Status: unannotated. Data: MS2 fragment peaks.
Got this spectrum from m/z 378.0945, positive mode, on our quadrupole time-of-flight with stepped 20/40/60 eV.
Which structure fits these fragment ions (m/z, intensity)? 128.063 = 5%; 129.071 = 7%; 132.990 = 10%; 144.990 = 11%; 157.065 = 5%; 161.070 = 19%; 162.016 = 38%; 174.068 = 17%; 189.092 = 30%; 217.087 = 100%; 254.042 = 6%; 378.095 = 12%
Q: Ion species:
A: [M+H]+
Q: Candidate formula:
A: C17H19N3O3S2
Q: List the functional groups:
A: amide; methoxy; thioether; benzene ring
Q: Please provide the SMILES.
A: COc1ccc2c(c1)C1(CCO2)CC1C(=O)NCc1nnc(SC)s1
